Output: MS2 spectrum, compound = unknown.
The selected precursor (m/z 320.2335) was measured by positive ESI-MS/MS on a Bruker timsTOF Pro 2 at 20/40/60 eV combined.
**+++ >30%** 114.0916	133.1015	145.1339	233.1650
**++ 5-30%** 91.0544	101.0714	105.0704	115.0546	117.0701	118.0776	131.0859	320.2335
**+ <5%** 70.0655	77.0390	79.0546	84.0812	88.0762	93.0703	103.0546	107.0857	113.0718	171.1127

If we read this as [M+H]+, the neutral should be 320.2335 - 1.0073 = 319.2262 Da.
10 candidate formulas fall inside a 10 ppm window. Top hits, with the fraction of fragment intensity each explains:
C18H29N3O2 +0.8 ppm, 100%
C15H30FN3O3 -2.8 ppm, 40%
C11H26FN9O +5.6 ppm, 65%
C14H25N9 +9.2 ppm, 62%
Scoring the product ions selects C18H29N3O2 (mass error +0.8 ppm, RDBE 6).
Key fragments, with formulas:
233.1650 C14H21N2O+, loss of morpholine (C4H9NO)
145.1339 C7H17N2O+, loss of C11H13NO
133.1015 C10H13+, loss of C8H17N3O2
131.0859 C10H11+, loss of C8H19N3O2
117.0701 C9H9+, loss of C9H21N3O2
114.0916 C6H12NO+, loss of C12H18N2O
105.0704 C8H9+, loss of C10H21N3O2
101.0714 C4H9N2O+, loss of C14H21NO
91.0544 C7H7+, loss of C11H23N3O2; benzyl/tropylium
Substructure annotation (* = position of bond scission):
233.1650 *CCN(C)C(=O)NCCc1cc(C)cc(C)c1
145.1339 *N(C)CCN1CCOCC1
133.1015 *CCc1cc(C)cc(C)c1
131.0859 *CCc1cc(C)cc(C)c1
Compound: c1c(C)cc(CCNC(=O)N(C)CCN2CCOCC2)cc1C; Formula: C18H29N3O2
